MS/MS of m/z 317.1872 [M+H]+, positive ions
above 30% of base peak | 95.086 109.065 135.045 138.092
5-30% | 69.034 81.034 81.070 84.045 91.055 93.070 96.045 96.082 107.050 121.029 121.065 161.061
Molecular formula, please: C18H24N2O3. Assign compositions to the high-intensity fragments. 138.092 C8H12NO+, 135.045 C8H7O2+, 109.065 C7H9O+, 96.045 C5H6NO+, 95.086 C7H11+. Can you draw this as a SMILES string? CC1(C)C2CN(C(=O)NCCC3COc4ccccc4O3)CC21. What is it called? N-[2-(2,3-dihydro-1,4-benzodioxin-2-yl)ethyl]-6,6-dimethyl-3-azabicyclo[3.1.0]hexane-3-carboxamide. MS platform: Bruker timsTOF Pro 2. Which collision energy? 40 eV. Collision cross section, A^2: 177.9.
